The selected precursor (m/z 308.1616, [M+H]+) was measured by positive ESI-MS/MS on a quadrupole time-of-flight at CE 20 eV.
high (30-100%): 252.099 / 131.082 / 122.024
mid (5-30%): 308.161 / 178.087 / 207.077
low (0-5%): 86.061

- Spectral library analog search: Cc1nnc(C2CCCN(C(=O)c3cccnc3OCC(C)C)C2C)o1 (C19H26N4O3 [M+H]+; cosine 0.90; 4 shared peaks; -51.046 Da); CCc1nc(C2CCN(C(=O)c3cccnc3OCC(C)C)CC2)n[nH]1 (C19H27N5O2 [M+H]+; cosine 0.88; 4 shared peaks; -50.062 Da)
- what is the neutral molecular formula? C15H21N3O4
- Molecular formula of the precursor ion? C15H22N3O4+
- Structure, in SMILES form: CC(C)COc1ccc(C(=O)N2CCOC(C(N)=O)C2)cn1
